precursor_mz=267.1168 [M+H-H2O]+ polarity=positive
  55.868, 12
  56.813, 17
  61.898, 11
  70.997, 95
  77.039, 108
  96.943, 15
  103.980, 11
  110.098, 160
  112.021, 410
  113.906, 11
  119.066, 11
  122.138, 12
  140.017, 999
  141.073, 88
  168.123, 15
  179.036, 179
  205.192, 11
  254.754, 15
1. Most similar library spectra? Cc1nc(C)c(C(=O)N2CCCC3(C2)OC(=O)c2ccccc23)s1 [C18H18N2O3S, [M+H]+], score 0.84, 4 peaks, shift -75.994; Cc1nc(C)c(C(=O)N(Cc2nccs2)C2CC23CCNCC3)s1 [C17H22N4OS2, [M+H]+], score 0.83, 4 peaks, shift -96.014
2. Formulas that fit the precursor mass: C21H16O (-0.1 ppm), C11H14F2N6O (+1.3 ppm), C13H20N2O3S (+2.2 ppm), C7H21N6O2PS (+5.8 ppm), C13H23ClF2S (+8.4 ppm); 29 CHNOPSFCl formulas within 10 ppm
3. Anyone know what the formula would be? C13H20N2O3S
4. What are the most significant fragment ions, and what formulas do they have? 140.017 C6H6NOS+, 112.021 C5H6NS+, 110.098 C7H12N+, 77.039 C6H5+
5. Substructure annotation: amide; alcohol; thiazole
6. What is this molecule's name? N-[(4-hydroxyoxan-4-yl)methyl]-N,2,4-trimethyl-1,3-thiazole-5-carboxamide
7. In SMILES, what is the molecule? Cc1nc(C)c(C(=O)N(C)CC2(O)CCOCC2)s1
8. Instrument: Bruker timsTOF Pro 2
9. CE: 40 eV
10. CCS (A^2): 159.4
